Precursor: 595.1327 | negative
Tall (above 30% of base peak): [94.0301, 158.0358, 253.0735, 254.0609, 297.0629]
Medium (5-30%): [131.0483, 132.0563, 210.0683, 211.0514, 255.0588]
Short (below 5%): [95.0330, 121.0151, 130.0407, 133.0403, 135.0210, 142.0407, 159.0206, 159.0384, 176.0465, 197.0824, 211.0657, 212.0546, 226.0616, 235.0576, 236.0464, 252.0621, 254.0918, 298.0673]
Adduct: [2M-H]-
Formula: C14H10N4O4
Fragments: 297.0629 C14H9N4O4-, 253.0735 C13H9N4O2-, 158.0358 C8H4N3O-, 132.0563 C7H6N3-, 94.0301 C5H4NO-
Rdbe: 12
Smiles: O=C(Nc1ccc(-c2noc(=O)[nH]2)cc1)c1ccc(O)nc1
Instrument: Bruker timsTOF Pro 2
Collision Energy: 60 eV
Ccs: 237.8
